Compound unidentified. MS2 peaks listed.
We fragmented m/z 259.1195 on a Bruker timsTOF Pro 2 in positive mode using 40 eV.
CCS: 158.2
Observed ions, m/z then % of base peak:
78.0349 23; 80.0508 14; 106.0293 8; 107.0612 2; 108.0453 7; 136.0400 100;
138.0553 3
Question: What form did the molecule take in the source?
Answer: [M+H]+
Question: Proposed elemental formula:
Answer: C13H14N4O2
Question: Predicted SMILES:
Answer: COc1ncccc1C(=O)N1CCc2[nH]ncc2C1
Question: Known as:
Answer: 2-methoxy-3-{1H,4H,5H,6H,7H-pyrazolo[4,3-c]pyridine-5-carbonyl}pyridine
